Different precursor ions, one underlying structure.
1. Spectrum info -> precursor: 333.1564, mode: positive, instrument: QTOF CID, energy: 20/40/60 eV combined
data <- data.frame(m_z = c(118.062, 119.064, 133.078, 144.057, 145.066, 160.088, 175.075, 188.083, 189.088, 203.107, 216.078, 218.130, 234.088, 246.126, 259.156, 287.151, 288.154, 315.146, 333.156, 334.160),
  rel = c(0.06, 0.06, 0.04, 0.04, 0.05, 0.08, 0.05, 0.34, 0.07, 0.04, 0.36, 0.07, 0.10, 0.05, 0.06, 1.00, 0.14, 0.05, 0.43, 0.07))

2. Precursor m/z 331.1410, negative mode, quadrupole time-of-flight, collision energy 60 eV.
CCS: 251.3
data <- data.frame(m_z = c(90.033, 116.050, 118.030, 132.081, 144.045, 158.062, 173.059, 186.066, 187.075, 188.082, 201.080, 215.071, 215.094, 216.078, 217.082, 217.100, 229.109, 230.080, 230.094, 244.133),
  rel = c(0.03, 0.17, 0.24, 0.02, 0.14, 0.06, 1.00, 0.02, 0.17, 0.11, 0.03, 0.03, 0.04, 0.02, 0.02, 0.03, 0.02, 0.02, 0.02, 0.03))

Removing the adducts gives 332.1491 from 333.1564 as [M+H]+; 332.1483 from 331.1410 as [M-H]-.
{"formula": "C16H20N4O4", "fragments": "from the [M+H]+ precursor, 287.151 C15H19N4O2+; 259.156 C14H19N4O+; 216.078 C11H10N3O2+; 188.083 C10H10N3O+; 160.088 C9H10N3+", "name": "2-(1-{6-cyclopropyl-1-methyl-3-oxo-1H,2H,3H-pyrazolo[3,4-b]pyridin-4-yl}-N-methylformamido)butanoic acid", "smiles": "C(CC)(C(=O)O)N(C)C(=O)c1cc(C2CC2)nc2c1c(=O)[nH]n2C"}
